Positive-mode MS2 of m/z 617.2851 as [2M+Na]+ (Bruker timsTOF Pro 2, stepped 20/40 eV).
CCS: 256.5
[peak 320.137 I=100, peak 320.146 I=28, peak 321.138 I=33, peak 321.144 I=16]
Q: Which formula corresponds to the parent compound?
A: C17H19N3O2
Q: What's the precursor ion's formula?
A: C34H38N6NaO4+
Q: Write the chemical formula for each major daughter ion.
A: 320.137 C17H19N3NaO2+
